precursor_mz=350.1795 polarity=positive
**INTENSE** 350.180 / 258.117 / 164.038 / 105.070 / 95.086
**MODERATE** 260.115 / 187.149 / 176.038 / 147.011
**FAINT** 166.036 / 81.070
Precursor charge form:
[M+H]+
State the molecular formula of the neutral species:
C19H27NO3S
For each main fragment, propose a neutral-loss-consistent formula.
258.117 C12H20NO3S+, 187.149 C14H19+, 176.038 C6H10NO3S+, 164.038 C5H10NO3S+, 147.011 C5H7O3S+, 105.070 C8H9+, 95.086 C7H11+
Contained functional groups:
amide, sulfone, benzene ring
2D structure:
Cc1ccccc1C1(CNC(=O)C2CCS(=O)(=O)C2)CCCCC1
Which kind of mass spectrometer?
Bruker timsTOF Pro 2
Which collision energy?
20 eV
CCS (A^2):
183.7
